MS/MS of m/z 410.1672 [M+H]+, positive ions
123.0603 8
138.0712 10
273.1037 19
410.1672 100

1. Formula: C23H21F2N3O2
2. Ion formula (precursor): C23H22F2N3O2+
3. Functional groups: amide; benzene ring; pyridine; aryl fluoride
4. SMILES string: Cc1cc(CNC(=O)c2cncc(C(=O)NCc3ccc(F)c(C)c3)c2)ccc1F
5. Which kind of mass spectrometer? Orbitrap ID-X
6. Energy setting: NCE 20
